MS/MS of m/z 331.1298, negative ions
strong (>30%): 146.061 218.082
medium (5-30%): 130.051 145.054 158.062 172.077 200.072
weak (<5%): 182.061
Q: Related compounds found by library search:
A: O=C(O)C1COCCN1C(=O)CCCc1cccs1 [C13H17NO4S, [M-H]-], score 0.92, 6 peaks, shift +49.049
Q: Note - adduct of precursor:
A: [M-H]-
Q: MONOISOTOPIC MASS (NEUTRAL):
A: 332.1372
Q: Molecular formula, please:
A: C17H20N2O5
Q: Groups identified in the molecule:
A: carboxylic acid; amide; lactam; benzene ring; morpholine
Q: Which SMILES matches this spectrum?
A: O=C1Cc2cc(CCCC(=O)N3CCOCC3C(=O)O)ccc2N1
Q: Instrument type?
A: Bruker timsTOF Pro 2
Q: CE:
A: 40 eV
Q: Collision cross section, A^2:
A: 177.7
